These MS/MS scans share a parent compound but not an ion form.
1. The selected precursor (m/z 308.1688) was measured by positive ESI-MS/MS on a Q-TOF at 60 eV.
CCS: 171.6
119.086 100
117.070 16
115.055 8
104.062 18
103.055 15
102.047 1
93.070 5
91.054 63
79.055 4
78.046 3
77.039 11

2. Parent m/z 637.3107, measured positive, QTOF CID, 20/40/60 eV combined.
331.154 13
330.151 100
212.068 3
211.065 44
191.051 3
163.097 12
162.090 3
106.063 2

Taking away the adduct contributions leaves 307.1615 from 308.1688 as [M+H]+, 307.1607 from 637.3107 as [2M+Na]+.
1. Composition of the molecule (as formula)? C17H25NO2S
2. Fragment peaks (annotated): from the [M+H]+ precursor, 119.086 C9H11+, 117.070 C9H9+, 104.062 C8H8+, 103.055 C8H7+, 91.054 C7H7+
3. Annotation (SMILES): c1(C)ccc(C)cc1CS(=O)C(C)C(=O)NC1CCCC1
4. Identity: N-cyclopentyl-2-[(2,5-dimethylphenyl)methanesulfinyl]propanamide
